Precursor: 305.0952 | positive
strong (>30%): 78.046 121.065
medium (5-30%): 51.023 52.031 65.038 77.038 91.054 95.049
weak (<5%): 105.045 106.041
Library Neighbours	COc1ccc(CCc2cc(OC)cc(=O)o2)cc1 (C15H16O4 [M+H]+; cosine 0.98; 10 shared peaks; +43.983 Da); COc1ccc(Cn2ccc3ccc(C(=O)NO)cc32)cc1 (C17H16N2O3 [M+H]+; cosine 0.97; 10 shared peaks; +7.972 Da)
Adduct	[M+H]+
Candidate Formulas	C15H16N2O3S (-0.8 ppm), C13H10F2N6O (-1.6 ppm), C16H9FN6 (+2.1 ppm); 32 CHNOPSFCl formulas within 5 ppm
Formula	C15H16N2O3S
Fragments	121.065 C8H9O+, 106.041 C7H6O+, 95.049 C6H7O+, 91.054 C7H7+, 78.046 C6H6+, 77.038 C6H5+, 65.038 C5H5+, 51.023 C4H3+
Smiles	COc1ccc(CSCC(=O)NN=Cc2ccco2)cc1
Name	N'-(2-furylmethylene)-2-[(4-methoxybenzyl)sulfanyl]acetohydrazide
Instrument	Orbitrap ID-X, MSn scans merged into one pseudo-MS2
Collision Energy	merged NCE 15/20/40/60
